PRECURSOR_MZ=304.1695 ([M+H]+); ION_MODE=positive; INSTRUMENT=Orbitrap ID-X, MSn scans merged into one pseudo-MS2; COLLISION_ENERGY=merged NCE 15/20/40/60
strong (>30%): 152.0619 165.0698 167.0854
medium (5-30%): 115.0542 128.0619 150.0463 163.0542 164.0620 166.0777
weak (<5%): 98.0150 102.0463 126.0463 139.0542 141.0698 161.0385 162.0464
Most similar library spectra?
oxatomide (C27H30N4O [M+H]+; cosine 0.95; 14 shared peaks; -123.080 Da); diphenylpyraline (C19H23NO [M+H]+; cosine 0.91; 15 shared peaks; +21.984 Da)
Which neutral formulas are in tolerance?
C13H22F5NO (+0.2 ppm), C21H21NO (-0.3 ppm), C18H22FNO2 (-4.1 ppm), C14H18FN7 (+4.8 ppm); 10 CHNOPSFCl formulas within 5 ppm
Which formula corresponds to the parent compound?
C21H21NO
Common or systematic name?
N-benzhydryl-N-(2-methoxybenzyl)amine
What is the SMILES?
COc1ccccc1CNC(c1ccccc1)c1ccccc1
